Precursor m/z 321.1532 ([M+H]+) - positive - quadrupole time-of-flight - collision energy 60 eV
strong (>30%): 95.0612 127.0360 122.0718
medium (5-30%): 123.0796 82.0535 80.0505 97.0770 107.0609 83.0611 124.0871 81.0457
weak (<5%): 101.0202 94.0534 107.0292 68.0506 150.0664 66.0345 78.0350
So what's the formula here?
C16H18F2N4O
Moieties:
urea, benzene ring, pyrimidine, aryl fluoride
Connectivity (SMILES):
CCC(NC(=O)NCc1ccnc(C)n1)c1cc(F)ccc1F
